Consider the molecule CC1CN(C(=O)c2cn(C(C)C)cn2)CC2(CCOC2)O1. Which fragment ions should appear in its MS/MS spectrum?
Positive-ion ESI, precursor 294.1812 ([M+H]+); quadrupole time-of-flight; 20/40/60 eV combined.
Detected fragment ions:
- intense [> 30 %]: 294.1817 [C15H24N3O3+] 95.0249 [C4H3N2O+] 137.0718 [C7H9N2O+]
- moderate [5–30 %]: 194.1296 [C10H16N3O+] 83.0501 [C5H7O+] 140.1079 [C8H14NO+]
- faint [≤ 5 %]: 155.0822 224.1400 [C11H18N3O2+] 237.1249 [C12H17N2O3+]
Collision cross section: 169.3
